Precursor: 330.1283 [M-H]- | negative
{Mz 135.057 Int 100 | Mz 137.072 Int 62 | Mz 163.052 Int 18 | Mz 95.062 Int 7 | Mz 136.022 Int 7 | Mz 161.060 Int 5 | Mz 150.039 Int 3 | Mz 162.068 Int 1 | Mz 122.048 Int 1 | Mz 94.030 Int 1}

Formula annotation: C17H21N3O2S
Which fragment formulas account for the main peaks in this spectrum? 163.052 C8H7N2O2-; 137.072 C7H9N2O-; 135.057 C7H7N2O-
Translate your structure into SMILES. CSc1ccc(C(C)NC(=O)Cc2c(C)nc(C)[nH]c2=O)cc1
Which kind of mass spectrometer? Bruker timsTOF Pro 2
CE: 60 eV
Collision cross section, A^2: 179.5
